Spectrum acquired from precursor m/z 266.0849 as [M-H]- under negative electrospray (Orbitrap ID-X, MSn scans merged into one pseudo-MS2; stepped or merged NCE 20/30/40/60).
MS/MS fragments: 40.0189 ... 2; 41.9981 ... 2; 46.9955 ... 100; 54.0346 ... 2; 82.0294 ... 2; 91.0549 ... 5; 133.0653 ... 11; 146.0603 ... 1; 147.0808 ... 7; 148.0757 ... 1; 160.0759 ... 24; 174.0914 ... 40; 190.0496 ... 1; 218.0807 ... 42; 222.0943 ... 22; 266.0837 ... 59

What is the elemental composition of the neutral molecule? C13H17NO3S. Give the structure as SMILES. CSCCC(NC(=O)c1ccc(C)cc1)C(=O)O.
